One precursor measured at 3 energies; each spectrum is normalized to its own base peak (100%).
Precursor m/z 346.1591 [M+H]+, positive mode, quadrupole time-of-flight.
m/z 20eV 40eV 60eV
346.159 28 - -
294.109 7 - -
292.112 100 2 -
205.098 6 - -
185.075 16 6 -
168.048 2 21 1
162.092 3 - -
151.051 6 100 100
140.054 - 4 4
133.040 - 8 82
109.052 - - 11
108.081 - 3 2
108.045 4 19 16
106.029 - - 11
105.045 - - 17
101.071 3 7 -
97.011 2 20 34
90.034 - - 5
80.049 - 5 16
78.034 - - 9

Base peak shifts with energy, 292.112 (C14H18N3O2S+) first, then 151.051 (C7H7N2O2+) at the top of the ramp.
Question: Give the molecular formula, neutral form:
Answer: C18H23N3O2S
Question: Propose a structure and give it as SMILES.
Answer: CCN(Cc1cccs1)C(=O)NCc1ccc(OCC2CC2)nc1
